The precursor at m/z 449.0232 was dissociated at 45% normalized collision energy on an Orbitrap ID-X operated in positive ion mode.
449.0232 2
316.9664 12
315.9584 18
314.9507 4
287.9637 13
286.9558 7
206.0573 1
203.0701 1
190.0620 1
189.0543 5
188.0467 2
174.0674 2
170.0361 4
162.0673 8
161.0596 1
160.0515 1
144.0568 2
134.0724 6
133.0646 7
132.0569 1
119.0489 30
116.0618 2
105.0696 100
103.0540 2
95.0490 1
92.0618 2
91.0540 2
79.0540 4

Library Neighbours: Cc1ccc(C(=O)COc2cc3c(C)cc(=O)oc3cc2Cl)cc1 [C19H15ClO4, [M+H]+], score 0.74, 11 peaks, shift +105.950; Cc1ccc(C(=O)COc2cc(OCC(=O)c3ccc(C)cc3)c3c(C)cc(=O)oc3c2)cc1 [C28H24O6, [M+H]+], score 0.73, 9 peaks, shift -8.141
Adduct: [M+H]+
Formula: C20H17IO4
Precursor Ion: C20H18IO4+
Fragments: 316.9664 C11H10IO3+, 315.9584 C11H9IO3+, 287.9637 C10H9IO2+, 286.9558 C10H8IO2+, 162.0673 C10H10O2+, 133.0646 C9H9O+, 119.0489 C8H7O+, 105.0696 C8H9+
Groups: ketone; benzene ring
Smiles: Cc1ccc(C(=O)COc2ccc3c(C)c(C)c(=O)oc3c2I)cc1
